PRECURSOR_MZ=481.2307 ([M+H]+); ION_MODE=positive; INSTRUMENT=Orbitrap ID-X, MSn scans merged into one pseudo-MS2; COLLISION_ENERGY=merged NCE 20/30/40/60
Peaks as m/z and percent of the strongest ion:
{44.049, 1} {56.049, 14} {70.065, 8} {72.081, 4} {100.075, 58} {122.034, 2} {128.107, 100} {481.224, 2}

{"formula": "C23H28N8O4", "class": "Diazanaphthalenes / Benzodiazines", "name": "Copanlisib", "smiles": "COc1c(OCCCN2CCOCC2)ccc2c3n(c(=NC(=O)c4cnc(N)nc4)nc12)CCN3"}
